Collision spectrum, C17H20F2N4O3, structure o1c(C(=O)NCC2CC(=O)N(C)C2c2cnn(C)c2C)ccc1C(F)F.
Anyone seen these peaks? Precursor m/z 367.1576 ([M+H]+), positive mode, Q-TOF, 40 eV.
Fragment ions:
110.0613 / 1.00;
118.0680 / 0.13;
135.0919 / 0.20 C8H11N2+;
147.0921 / 0.37 C9H11N2+;
149.1073 / 0.11 C9H13N2+;
175.0876 / 0.52;
206.1248 / 0.11;
206.1297 / 0.26
Collision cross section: 182.3
